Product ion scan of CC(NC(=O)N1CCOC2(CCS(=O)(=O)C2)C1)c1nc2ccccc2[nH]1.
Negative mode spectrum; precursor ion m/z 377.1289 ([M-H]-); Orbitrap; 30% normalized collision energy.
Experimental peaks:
41.9983 6 CNO-
63.9623 4 O2S-
78.9856 7 CH3O2S-
143.0613 100 C9H7N2-
160.0878 24 C9H10N3-
186.0672 68 C10H8N3O-
190.0542 7 C7H12NO3S-
